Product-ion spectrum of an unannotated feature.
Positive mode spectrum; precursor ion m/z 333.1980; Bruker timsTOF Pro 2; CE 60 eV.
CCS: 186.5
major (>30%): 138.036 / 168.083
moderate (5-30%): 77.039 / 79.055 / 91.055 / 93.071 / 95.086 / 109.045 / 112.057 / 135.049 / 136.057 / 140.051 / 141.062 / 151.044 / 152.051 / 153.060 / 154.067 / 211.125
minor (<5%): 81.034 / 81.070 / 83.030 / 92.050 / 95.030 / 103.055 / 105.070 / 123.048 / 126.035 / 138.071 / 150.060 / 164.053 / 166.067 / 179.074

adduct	[M+H]+
neutral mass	332.1900
diagnostic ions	109.045 = fluorobenzyl
formula	C19H25FN2O2
smiles	COc1cc(F)ccc1N1CCN(C(=O)C2CC2C2CCC2)CC1
